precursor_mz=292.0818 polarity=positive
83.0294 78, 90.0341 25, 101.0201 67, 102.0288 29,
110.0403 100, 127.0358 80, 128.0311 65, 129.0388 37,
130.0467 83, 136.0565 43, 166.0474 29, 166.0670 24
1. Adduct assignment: [M+H]+
2. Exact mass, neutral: 291.0741
3. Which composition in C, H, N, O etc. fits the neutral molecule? C12H15F2NO3S
4. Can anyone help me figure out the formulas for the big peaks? 166.0474 C9H6F2N+, 130.0467 C6H6F2N+, 128.0311 C6H4F2N+, 110.0403 C6H5FN+, 90.0341 C6H4N+
5. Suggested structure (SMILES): CC(C)S(=O)(=O)C(C)C(=O)Nc1cc(F)ccc1F
6. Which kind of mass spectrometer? Bruker timsTOF Pro 2
7. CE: 60 eV
8. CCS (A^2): 159.5
